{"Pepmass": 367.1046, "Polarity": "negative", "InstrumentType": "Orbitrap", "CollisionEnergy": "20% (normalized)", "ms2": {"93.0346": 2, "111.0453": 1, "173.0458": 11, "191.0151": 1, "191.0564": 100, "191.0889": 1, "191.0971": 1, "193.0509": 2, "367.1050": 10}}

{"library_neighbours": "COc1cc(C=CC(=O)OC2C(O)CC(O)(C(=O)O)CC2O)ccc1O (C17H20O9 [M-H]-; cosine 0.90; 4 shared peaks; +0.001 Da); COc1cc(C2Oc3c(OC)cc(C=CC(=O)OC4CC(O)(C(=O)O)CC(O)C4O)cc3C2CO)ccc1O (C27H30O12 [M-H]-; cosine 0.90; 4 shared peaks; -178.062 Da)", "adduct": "[M-H]-", "formula": "C17H20O9", "fragments": "191.0564 C7H11O6-, 173.0458 C7H9O5-", "class": "Organic oxygen compounds > Organooxygen compounds > Alcohols and polyols", "np_class": "Shikimates and Phenylpropanoids / Phenylpropanoids (C6-C3)", "smiles": "COc1cc(C=CC(=O)OC2CC(O)(C(=O)O)CC(O)C2O)ccc1O", "name": "3-Feruloylquinic acid", "reported_from": "Coffea canephora, Artemisia annua, Prunus cerasus and 19 more"}
